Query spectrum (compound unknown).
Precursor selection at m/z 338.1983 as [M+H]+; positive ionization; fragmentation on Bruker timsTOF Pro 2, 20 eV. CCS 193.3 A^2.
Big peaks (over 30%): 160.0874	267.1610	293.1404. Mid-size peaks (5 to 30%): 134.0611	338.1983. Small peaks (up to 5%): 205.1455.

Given [M+H]+, one obtains M = 338.1983 - 1.0073 = 337.1910 Da.
Of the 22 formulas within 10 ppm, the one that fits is C19H23N5O (+2.3 ppm, RDBE 11).
Going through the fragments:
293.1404 C17H17N4O+, loss of dimethylamine or ethylamine (C2H7N)
267.1610 C16H19N4+, loss of C3H5NO
160.0874 C9H10N3+, loss of C10H14N2O
134.0611 C8H8NO+, loss of C11H16N4
Structural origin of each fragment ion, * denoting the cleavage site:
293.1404 *C(=O)c1ccc(NCc2cn3c(C)cc(C)nc3n2)c(C)c1
267.1610 *c1ccc(NCc2cn3c(C)cc(C)nc3n2)c(C)c1
160.0874 *Cc1cn2c(C)cc(C)nc2n1
Solution: 4-[({5,7-dimethylimidazo[1,2-a]pyrimidin-2-yl}methyl)amino]-N-ethyl-3-methylbenzamide (C19H23N5O), SMILES CCNC(=O)c1ccc(NCc2cn3c(C)cc(C)nc3n2)c(C)c1.
